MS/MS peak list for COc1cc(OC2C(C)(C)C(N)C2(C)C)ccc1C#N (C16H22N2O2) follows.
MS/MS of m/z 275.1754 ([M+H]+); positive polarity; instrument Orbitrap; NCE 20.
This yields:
# ABUNDANT (over 30%)
109.1011 [C8H13+], 110.1090 [C8H14+], 202.0864 [C12H12NO2+]
# LESS ABUNDANT (5 to 30%)
67.0542 [C5H7+], 216.1022 [C13H14NO2+], 258.1492 [C16H20NO2+]
# LOW ABUNDANCE (up to 5%)
81.0698 [C6H9+], 174.0916 [C11H12NO+]
